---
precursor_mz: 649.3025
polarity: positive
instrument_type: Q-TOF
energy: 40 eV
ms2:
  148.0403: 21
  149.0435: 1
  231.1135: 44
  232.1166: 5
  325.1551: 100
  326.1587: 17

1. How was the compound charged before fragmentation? [2M+H]+
2. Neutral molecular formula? C19H20N2O3
3. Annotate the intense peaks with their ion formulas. 325.1551 C19H21N2O3+, 231.1135 C13H15N2O2+, 148.0403 C8H6NO2+
4. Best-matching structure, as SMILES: O=C(N)c1cccc(C(=O)N2CCC(Oc3ccccc3)CC2)c1
